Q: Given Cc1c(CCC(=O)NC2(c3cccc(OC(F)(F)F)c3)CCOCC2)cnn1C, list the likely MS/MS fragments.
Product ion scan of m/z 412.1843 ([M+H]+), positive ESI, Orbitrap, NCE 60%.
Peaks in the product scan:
Peak m/z   Intensity  Annotation
109.045    5
109.076    100        C6H9N2+
129.070    7          C10H9+
151.086    5          C8H11N2O+
175.036    23         C8H6F3O+
187.037    5          C9H6F3O+
189.052    5          C9H8F3O+
215.068    11         C11H10F3O+
